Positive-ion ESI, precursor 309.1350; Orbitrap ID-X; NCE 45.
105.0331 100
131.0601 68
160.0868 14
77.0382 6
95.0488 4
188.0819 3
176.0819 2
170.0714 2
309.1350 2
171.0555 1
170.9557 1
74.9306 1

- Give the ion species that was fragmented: [M+H]+
- Monoisotopic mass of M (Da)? 308.1273
- Empirical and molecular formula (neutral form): C17H16N4O2
- Substructure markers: 105.0331 = benzoyl, 77.0382 = phenyl
- Top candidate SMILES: C(NC(=O)c1ccccc1)c1nc2ccccc2n1CC(N)=O
